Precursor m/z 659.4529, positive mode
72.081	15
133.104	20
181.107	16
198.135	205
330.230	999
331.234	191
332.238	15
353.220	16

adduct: [2M+H]+
formula: C18H27N5O
precursor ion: C36H55N10O2+
rdbe: 8
smiles: Cc1cccc(C(C)(C)NC(=O)Nc2cnn(CCN(C)C)c2)c1
instrument: Bruker timsTOF Pro 2
collision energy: 40 eV
ccs: 250.6
